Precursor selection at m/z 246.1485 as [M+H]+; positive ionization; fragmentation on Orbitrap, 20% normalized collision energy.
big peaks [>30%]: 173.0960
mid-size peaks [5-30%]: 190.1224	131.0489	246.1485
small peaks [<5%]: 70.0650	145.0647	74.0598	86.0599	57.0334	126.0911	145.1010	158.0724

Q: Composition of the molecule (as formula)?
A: C15H19NO2
Q: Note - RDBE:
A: 7
Q: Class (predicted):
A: Coumarans
Q: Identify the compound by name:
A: Tasimelteon
Q: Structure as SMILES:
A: CCC(=O)NCC1CC1c1cccc2c1CCO2
